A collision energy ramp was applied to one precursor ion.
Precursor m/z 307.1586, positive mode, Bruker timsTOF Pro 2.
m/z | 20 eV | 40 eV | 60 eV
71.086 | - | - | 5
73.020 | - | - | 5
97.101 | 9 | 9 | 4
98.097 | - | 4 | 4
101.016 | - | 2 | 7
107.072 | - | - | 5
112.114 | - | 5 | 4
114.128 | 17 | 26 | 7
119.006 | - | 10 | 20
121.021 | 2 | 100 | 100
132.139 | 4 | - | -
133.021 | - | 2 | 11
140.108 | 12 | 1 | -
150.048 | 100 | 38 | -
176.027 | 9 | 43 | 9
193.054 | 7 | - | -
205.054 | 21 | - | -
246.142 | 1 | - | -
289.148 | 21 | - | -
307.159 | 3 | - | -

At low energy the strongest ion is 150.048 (C4H6F2N3O+), but at high energy 121.021 (C3H3F2N2O+) outgrows it.
Q: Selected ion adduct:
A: [M+H]+
Q: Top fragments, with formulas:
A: 289.148 C12H19F2N4O2+; 205.054 C6H7F2N4O2+; 176.027 C5H4F2N3O2+; 150.048 C4H6F2N3O+; 140.108 C8H14NO+; 133.021 C4H3F2N2O+; 121.021 C3H3F2N2O+; 119.006 C3HF2N2O+
Q: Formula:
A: C12H20F2N4O3
Q: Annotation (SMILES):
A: CCC(CC)C(O)CNC(=O)NCc1nc(C(F)F)no1
